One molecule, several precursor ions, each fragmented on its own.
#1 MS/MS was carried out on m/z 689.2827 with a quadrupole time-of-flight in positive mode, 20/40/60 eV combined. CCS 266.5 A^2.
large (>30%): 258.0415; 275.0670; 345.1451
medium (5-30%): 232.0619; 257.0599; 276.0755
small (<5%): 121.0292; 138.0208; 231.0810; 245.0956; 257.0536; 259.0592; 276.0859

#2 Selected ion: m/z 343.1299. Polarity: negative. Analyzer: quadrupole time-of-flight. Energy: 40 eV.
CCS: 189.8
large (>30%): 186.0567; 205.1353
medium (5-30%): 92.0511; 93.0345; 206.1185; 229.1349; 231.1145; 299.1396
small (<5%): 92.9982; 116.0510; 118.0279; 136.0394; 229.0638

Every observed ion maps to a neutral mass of 344.1377 from 689.2827 as [2M+H]+, 344.1372 from 343.1299 as [M-H]-.
Anyone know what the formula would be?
C18H20N2O5
Fragment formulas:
from the [2M+H]+ precursor, 345.1451 C18H21N2O5+; 275.0670 C13H11N2O5+; 258.0415 C13H8NO5+; 232.0619 C12H10NO4+
What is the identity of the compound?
5-({4-[(2-methylbutan-2-yl)carbamoyl]phenyl}carbamoyl)furan-2-carboxylic acid
Structure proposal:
CCC(C)(C)NC(=O)c1ccc(NC(=O)c2ccc(C(=O)O)o2)cc1
